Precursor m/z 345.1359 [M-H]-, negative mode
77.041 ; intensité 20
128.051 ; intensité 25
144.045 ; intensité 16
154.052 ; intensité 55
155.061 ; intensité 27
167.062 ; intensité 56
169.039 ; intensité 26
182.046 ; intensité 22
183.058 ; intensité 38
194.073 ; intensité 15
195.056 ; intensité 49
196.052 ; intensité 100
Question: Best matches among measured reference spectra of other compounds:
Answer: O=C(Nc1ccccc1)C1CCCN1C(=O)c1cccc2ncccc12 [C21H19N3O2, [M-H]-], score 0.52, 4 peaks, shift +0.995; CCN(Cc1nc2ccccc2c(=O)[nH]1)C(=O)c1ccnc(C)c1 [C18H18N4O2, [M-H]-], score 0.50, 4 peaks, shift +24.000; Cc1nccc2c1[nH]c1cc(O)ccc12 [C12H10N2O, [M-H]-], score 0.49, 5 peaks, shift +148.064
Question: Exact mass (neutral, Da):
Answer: 346.1430
Question: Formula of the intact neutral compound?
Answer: C20H18N4O2
Question: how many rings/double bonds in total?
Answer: 14
Question: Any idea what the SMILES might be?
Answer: O=C(CNC(=O)c1ccccc1-c1cncnc1)NCc1ccccc1
Question: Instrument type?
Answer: Bruker timsTOF Pro 2
Question: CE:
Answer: 60 eV
Question: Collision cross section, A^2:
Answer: 183.6
